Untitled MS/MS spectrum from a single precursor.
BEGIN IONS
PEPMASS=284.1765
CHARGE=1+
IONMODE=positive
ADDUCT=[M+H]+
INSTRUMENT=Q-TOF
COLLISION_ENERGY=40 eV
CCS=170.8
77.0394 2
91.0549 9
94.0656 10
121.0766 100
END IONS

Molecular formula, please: C17H21N3O. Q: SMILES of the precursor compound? CCC(C(=O)NC1CCc2cn[nH]c2C1)c1ccccc1.
